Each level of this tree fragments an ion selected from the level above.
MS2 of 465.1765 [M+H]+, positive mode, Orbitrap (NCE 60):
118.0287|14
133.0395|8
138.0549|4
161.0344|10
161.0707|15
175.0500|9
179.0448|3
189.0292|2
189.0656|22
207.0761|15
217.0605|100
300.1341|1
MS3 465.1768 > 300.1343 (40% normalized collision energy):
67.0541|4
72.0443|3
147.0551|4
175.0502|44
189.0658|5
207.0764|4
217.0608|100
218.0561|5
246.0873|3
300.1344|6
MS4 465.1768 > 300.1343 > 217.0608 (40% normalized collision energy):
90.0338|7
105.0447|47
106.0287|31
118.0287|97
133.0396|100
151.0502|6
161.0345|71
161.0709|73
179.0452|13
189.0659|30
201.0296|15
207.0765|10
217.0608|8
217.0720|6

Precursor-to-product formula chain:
C24H25N4O6+ -(C8H7NO3)-> C16H18N3O3+ -(C5H9N)-> C11H9N2O3+
State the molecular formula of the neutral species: C24H24N4O6. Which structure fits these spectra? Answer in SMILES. O1COc2ccc(NC(=O)C3CCN(C(=O)c4ccc5c(=O)n(CC)c(=O)[nH]c5c4)CC3)cc21.
